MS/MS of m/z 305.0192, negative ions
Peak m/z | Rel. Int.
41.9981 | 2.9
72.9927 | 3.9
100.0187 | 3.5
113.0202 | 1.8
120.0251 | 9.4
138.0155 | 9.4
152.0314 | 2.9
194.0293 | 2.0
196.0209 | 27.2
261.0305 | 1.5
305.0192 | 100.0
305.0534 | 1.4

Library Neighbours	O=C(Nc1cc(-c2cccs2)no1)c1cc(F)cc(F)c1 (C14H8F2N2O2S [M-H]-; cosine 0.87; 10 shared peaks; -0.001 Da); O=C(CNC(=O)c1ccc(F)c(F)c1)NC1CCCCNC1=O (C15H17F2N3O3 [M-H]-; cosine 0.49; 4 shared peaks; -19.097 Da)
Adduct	[M-H]-
Formula	C14H8F2N2O2S
Fragments	138.0155 C7H2F2N-, 120.0251 C7H3FN-
Smiles	O=C(Nc1cc(-c2ccsc2)no1)c1ccc(F)c(F)c1
Instrument	Orbitrap ID-X
Collision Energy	NCE 20/45/60 merged
